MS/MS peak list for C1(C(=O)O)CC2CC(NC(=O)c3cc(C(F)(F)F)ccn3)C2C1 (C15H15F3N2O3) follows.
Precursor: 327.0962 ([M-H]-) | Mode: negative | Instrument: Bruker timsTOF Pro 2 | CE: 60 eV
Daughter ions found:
106.010	100
146.021	75
146.025	24
146.028	10
188.030	19
200.020	7
215.050	11
